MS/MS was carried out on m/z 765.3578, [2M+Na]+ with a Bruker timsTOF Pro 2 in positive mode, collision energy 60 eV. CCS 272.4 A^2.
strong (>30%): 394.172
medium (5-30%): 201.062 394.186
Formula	C20H25N3O4
Precursor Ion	C40H50N6NaO8+
